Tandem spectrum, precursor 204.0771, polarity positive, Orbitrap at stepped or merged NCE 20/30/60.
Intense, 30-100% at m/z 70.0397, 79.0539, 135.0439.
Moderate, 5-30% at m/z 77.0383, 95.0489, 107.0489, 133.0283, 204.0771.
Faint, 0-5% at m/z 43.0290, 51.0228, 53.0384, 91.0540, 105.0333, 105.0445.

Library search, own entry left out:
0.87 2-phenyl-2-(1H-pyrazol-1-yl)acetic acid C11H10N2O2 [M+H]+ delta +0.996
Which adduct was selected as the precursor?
[M+H]+
Determine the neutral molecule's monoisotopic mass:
203.0695
Anyone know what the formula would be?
C10H9N3O2
Do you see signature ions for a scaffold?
77.0383 = phenyl
Assigned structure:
O=C(O)c1ccccc1Cn1cncn1
